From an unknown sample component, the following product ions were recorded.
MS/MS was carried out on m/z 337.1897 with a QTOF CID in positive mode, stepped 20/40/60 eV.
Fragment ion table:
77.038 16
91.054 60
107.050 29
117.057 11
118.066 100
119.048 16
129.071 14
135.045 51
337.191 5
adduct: [M+H]+
fragments: 135.045 C8H7O2+; 118.066 C8H8N+; 91.054 C7H7+
diagnostic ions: 91.054 = benzyl/tropylium, 77.038 = phenyl
formula: C21H24N2O2
groups: ester; tertiary amine; benzene ring; pyridine; piperidine
smiles: O=C(OC1CCc2cccnc21)c1ccc(CN2CCCCC2)cc1
